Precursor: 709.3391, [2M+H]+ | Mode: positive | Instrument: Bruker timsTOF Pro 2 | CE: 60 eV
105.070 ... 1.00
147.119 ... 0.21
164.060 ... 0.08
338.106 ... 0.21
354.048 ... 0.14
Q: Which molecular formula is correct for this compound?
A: C17H21F3N4O
Q: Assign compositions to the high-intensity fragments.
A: 105.070 C8H9+
Q: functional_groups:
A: urea; benzene ring; pyrazole; trifluoromethyl
Q: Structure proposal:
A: C(c1ccccc1CNC(=O)Nc1cn(C)nc1C(F)(F)F)C(C)C
Q: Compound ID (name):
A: 3-[1-methyl-3-(trifluoromethyl)-1H-pyrazol-4-yl]-1-{[2-(2-methylpropyl)phenyl]methyl}urea
